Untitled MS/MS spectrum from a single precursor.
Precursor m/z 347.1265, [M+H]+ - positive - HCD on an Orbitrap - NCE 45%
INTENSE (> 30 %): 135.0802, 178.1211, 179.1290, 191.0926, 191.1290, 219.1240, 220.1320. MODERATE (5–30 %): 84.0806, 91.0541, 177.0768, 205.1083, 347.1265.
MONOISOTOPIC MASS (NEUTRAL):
346.1197
Formula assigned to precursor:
C17H20ClN4O2+
Major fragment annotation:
219.1240 C11H15N4O+; 191.0926 C9H11N4O+; 178.1211 C9H14N4+
What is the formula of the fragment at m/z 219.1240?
C11H15N4O+
Neutral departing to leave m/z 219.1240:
C6H5ClO
Signature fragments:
84.0806 = tetrahydropyridinium (piperidine type)
What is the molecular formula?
C17H19ClN4O2
Double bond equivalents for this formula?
10
Substructures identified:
amide; aniline nitrogen; benzene ring; piperidine; pyrimidine; aryl chloride
Suggested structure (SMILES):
O=C(COc1ccc(Cl)cc1)Nc1cc(N2CCCCC2)ncn1
